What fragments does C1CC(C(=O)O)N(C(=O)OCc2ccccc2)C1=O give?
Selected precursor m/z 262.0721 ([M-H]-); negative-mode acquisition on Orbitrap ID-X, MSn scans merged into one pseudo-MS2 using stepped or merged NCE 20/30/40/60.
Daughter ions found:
{107.0499, 999} C7H7O-;
{135.0448, 706} C8H7O2-;
{41.9983, 516} CNO-;
{82.0295, 505} C4H4NO-;
{154.0137, 467} C6H4NO4-;
{110.0245, 389} C5H4NO2-;
{262.0710, 366} C13H12NO5-;
{151.0392, 204};
{41.0030, 161} C2HO-;
{77.0397, 120} C6H5-;
{112.0033, 84} C4H2NO3-;
{171.0165, 60} C6H5NO5-;
{66.0346, 46} C4H4N-;
{84.0448, 42} C4H6NO-;
{105.0346, 32} C7H5O-;
{40.0191, 27} C2H2N-;
{121.0291, 21};
{52.0188, 21} C3H2N-;
{134.0373, 21} C8H6O2-
